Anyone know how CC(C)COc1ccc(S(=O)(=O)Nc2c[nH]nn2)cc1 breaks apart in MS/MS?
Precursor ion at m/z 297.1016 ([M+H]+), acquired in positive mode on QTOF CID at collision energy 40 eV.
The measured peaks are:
84.0440 8
85.0117 4
93.0343 15 C6H5O+
94.0422 23
109.0291 6
113.0068 10 C5H5OS+
141.0012 100 C6H5O2S+
156.9964 6 C6H5O3S+
CCS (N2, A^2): 177.5
